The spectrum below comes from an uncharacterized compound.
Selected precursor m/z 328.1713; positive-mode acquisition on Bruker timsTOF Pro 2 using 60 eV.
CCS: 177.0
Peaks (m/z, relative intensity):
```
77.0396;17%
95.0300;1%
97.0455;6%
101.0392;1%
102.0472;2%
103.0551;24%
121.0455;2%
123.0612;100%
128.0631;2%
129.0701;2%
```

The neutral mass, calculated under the [M+H]+ assumption, is 328.1713 - 1.0073 = 327.1640 Da.
Taking C20H22FNO2 from the 33 candidates at 10 ppm (+1.7 ppm error, RDBE 10).
Here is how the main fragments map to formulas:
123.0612 C8H8F+, loss of C12H15NO2
97.0455 C6H6F+, loss of C14H17NO2
Interpreted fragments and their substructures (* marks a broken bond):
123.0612 *Cc1cc(C)ccc1F
97.0455 *c1ccc(F)c(*)c1
Formula C20H22FNO2 - structure Cc1ccc(F)c(CN(C)C(=O)C2(O)CCc3ccccc3C2)c1.
